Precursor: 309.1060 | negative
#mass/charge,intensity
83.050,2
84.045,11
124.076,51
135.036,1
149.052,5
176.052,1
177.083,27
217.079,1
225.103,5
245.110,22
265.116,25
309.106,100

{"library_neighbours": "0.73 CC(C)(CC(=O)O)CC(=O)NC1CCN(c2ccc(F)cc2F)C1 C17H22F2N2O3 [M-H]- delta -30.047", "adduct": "[M-H]-", "formula": "C15H16F2N2O3", "precursor_ion": "C15H15F2N2O3-", "smiles": "N(C(=O)C1(C(=O)O)CC1)C1CCN(c2c(F)cccc2F)C1", "instrument": "Bruker timsTOF Pro 2", "collision_energy": "20 eV", "ccs": "176.7"}
